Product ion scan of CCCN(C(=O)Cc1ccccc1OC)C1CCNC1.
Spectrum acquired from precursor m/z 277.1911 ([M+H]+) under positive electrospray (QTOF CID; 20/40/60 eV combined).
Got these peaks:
- 70.066 | 5 "C4H8N+"
- 91.055 | 63 "C7H7+"
- 93.071 | 4 "C7H9+"
- 101.108 | 19 "C5H13N2+"
- 121.066 | 42 "C8H9O+"
- 129.140 | 100 "C7H17N2+"
- 249.160 | 3 "C14H21N2O2+"
- 277.192 | 93 "C16H25N2O2+"
